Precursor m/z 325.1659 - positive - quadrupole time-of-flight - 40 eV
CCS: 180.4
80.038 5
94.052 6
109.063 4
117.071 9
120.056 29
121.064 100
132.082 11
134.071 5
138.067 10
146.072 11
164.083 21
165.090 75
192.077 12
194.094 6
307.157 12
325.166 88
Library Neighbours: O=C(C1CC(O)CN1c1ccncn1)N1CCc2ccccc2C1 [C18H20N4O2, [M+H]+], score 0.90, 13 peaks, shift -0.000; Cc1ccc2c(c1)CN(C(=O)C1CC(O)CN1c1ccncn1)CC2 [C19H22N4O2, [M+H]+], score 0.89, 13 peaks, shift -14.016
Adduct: [M+H]+
Neutral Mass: 324.1586
Formula: C18H20N4O2
Precursor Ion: C18H21N4O2+
Fragments: 307.157 C18H19N4O+; 192.077 C9H10N3O2+; 164.083 C8H10N3O+; 146.072 C8H8N3+; 138.067 C6H8N3O+; 132.082 C9H10N+; 120.056 C6H6N3+; 117.071 C9H9+
Name: 5-[(1R)-1-methyl-2,3-dihydro-1H-isoindole-2-carbonyl]-1-(pyrimidin-4-yl)pyrrolidin-3-ol
Smiles: CC1c2ccccc2CN1C(=O)C1CC(O)CN1c1ccncn1
